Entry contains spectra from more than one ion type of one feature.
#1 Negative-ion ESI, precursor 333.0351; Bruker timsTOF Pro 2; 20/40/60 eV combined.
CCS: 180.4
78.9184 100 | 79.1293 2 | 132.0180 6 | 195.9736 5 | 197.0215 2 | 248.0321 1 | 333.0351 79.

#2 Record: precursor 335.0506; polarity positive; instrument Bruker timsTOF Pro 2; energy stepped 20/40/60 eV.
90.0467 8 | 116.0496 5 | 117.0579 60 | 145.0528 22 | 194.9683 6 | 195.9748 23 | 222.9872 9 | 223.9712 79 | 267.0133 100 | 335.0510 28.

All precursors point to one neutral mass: 334.0424 from 333.0351 as [M-H]-; 334.0433 from 335.0506 as [M+H]+.
FORMULA	C14H15BrN4O
FRAGMENTS	from the [M+H]+ precursor, 267.0133 C11H12BrN2O+, 223.9712 C9H7BrNO+, 222.9872 C9H8BrN2+, 195.9748 C8H7BrN+, 117.0579 C8H7N+
SMILES	O=C(NCCn1cccn1)c1cc(Br)cnc1C1CC1
